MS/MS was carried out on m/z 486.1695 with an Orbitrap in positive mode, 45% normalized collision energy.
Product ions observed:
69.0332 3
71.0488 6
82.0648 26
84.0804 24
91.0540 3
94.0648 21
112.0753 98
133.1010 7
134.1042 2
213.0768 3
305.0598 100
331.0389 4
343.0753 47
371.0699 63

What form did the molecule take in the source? [M+H]+. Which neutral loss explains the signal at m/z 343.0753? C7H13NO2. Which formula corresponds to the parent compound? C24H25ClFN5O3. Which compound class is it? Organoheterocyclic compounds > Diazanaphthalenes > Benzodiazines. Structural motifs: amide; tertiary amine; aniline nitrogen; benzene ring; pyrimidine; aryl fluoride; aryl chloride. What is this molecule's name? Afatinib. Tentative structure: CN(C)CC=CC(=O)Nc1cc2c(Nc3ccc(F)c(Cl)c3)ncnc2cc1OC1CCOC1.
